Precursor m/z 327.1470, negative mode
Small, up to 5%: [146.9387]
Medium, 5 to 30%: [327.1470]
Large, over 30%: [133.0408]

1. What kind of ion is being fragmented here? [M-H]-
2. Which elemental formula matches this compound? C17H20N4O3
3. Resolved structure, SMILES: Cc1noc(C)c1CCC(=O)NCCn1cc(-c2ccco2)cn1
4. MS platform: Orbitrap ID-X
5. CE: NCE 20
